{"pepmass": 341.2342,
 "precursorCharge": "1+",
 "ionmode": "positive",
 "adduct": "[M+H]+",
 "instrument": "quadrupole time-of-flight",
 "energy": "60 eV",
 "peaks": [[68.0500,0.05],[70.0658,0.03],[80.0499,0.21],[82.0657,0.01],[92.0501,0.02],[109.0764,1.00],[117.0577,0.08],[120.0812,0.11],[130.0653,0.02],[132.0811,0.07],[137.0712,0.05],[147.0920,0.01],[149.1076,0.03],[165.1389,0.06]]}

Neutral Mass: 340.2263
Precursor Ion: C20H29N4O+
Diagnostic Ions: 70.0658 = pyrrolinium (proline/pyrrolidine immonium)
Formula: C20H28N4O
Groups: amide; pyridine; pyrrolidine; pyrazole
Smiles: Cc1nn(CC(C)C)c(C)c1CC(=O)N1CCCC1c1ccccn1
